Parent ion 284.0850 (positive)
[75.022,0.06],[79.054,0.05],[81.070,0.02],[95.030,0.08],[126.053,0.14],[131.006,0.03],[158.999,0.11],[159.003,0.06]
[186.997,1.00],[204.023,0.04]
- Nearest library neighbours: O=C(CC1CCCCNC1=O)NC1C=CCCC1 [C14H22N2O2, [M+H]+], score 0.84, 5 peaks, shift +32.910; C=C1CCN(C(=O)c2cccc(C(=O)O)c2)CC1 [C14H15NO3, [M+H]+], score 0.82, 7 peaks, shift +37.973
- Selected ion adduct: [M+H-H2O]+
- Formula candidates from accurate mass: C14H17ClFNO3 (+0.6 ppm), C23H11N (-2.9 ppm), C9H18Cl2FN5O (+3.5 ppm), C9H21Cl2N5S (-3.9 ppm); 44 CHNOPSFCl formulas within 10 ppm
- State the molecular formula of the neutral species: C14H17ClFNO3
- Peak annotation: 204.023 C8H8ClFNO2+; 186.997 C8H5ClFO2+; 131.006 C6H5ClF+; 95.030 C6H4F+; 79.054 C6H7+
- SMILES: COc1cc(Cl)c(F)c(C(=O)NCC2CCCC2O)c1
- Instrument: Bruker timsTOF Pro 2
- CE: 40 eV
- CCS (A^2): 162.2
